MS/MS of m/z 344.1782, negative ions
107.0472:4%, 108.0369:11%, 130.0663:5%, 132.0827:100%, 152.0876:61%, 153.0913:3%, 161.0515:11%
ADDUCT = [M-H]-
FORMULA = C19H24FN3O2
FRAGMENTS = 161.0515 C9H6FN2-; 152.0876 C9H11FN-; 130.0663 C9H8N-; 108.0369 C7H5F-
GROUPS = phenol, tertiary amine, urea, benzene ring, aryl fluoride
SMILES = N(C)(Cc1ccc(O)cc1)C(=O)NCc1ccc(CN(C)C)c(F)c1
INSTRUMENT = Bruker timsTOF Pro 2
COLLISION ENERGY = 60 eV
CCS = 182.2
